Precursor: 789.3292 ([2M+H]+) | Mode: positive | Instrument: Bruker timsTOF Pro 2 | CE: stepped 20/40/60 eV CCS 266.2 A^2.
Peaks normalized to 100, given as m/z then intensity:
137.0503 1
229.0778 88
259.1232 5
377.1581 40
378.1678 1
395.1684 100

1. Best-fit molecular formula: C22H20F2N4O
2. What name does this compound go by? N-[2-(cyclopropylamino)-6-fluorophenyl]-1-(2-fluorophenyl)-1H,4H,5H,6H-cyclopenta[c]pyrazole-3-carboxamide
3. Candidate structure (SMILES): O=C(Nc1c(F)cccc1NC1CC1)c1nn(-c2ccccc2F)c2c1CCC2
